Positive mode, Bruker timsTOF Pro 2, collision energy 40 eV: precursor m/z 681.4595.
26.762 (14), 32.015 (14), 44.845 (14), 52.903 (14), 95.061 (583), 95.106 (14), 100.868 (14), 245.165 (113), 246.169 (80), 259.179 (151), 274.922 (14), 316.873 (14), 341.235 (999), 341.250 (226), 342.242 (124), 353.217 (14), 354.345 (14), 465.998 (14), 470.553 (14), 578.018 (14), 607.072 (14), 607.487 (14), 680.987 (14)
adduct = [2M+H]+
formula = C20H28N4O
smiles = Cn1cc(CN2CCCN(C(=O)CCCc3ccccc3)CC2)cn1
